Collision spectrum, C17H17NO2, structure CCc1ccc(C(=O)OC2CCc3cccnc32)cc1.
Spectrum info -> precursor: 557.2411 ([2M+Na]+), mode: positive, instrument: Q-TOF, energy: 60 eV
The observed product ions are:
big peaks [30-100%] | 118.0654
mid-size peaks [5-30%] | 290.1117 173.0585 140.0471
Ion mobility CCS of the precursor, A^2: 243.6
